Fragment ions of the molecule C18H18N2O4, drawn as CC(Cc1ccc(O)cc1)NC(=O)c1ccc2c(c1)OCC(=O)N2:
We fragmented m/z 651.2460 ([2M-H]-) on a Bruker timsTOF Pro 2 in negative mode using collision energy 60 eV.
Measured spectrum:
#M/Z,RA,label
148.0384,6,
191.0469,13,C9H7N2O3-
217.0627,4,C11H9N2O3-
297.1230,5,C17H17N2O3-
325.1186,100,C18H17N2O4-
Ion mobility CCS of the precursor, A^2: 246.5
